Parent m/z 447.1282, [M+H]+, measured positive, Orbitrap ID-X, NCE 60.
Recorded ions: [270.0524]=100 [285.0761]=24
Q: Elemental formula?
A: C22H22O10
Q: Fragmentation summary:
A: 285.0761 C16H13O5+; 270.0524 C15H10O5+
Q: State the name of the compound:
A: Oroxylin 7-O-glucoside
Q: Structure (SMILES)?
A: COc1c(OC2OC(CO)C(O)C(O)C2O)cc2oc(-c3ccccc3)cc(=O)c2c1O
